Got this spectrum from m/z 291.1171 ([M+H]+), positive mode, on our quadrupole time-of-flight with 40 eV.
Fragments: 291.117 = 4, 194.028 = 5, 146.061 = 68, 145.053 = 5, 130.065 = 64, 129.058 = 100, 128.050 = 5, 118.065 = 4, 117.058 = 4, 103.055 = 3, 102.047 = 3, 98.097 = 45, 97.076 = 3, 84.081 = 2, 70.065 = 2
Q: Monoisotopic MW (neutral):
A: 290.1089
Q: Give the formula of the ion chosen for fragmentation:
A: C15H19N2O2S+
Q: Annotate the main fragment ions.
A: 194.028 C9H8NO2S+; 130.065 C9H8N+; 129.058 C9H7N+; 128.050 C9H6N+; 98.097 C6H12N+
Q: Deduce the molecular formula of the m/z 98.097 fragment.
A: C6H12N+
Q: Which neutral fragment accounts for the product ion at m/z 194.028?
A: C6H11N
Q: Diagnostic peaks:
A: 84.081 = tetrahydropyridinium (piperidine type)
Q: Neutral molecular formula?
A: C15H18N2O2S
Q: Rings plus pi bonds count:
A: 8
Q: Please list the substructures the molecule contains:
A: sulfonamide, benzene ring, pyridine, piperidine
Q: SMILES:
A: C1(C)CCCN(S(=O)(=O)c2ccc3ncccc3c2)C1
